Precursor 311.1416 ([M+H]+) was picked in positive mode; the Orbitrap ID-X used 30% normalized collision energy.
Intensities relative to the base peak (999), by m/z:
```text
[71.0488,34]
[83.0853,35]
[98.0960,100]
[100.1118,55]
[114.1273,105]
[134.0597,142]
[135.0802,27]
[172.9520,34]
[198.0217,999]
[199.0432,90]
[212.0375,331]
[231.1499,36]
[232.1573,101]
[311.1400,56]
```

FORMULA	C15H22N2O3S
SMILES	CC(C(=O)N(C)C1CCCCC1)S(=O)(=O)c1ccccn1
